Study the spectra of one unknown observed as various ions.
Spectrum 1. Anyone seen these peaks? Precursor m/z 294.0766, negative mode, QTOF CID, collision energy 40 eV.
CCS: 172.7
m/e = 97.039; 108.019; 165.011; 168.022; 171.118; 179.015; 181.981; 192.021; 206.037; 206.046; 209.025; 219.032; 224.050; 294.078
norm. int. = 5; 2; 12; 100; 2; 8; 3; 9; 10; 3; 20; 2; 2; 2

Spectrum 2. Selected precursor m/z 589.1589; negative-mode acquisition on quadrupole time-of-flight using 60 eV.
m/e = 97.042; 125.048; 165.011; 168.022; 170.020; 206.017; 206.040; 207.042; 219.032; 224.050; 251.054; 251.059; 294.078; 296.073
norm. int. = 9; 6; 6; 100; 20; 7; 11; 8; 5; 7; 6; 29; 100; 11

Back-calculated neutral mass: 295.0839 from 294.0766 as [M-H]-, 295.0831 from 589.1589 as [2M-H]-.
1. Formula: C12H14ClN5O2
2. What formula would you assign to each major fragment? from the [2M-H]- precursor, 168.022 C8H7ClNO-, 165.011 C9H6ClO-
3. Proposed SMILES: COCC(NC(=O)c1ccc(C)c(Cl)c1)c1nnn[nH]1
